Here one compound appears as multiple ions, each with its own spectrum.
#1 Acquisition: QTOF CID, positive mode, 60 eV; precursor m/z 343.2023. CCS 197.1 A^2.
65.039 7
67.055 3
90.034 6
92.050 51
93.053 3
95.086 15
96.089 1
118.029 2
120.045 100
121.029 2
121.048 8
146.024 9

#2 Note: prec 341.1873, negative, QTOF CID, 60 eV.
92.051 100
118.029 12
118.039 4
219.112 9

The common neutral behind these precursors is 342.1950 from 343.2023 as [M+H]+, 342.1946 from 341.1873 as [M-H]-.
1. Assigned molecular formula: C20H26N2O3
2. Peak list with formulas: from the [M+H]+ precursor, 146.024 C8H4NO2+, 120.045 C7H6NO+, 95.086 C7H11+, 92.050 C6H6N+, 65.039 C5H5+
3. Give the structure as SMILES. O=C(CC1=CCCCC1)Nc1ccc(C(=O)NC2CCOCC2)cc1
